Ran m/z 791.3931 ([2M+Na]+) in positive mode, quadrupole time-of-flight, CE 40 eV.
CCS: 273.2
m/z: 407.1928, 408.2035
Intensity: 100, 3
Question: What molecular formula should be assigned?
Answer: C20H27F3N2O2
Question: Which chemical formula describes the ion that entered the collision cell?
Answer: C40H54F6N4NaO4+
